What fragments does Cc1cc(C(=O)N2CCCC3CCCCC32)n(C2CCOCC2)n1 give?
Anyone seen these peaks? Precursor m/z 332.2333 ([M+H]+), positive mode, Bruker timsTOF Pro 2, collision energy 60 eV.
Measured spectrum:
109.0401(100) C5H5N2O+,81.0702(10) C6H9+,123.0559(10) C6H7N2O+,79.0544(3) C6H7+,140.1429(2) C9H18N+,67.0547(2) C5H7+
CCS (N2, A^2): 183.8
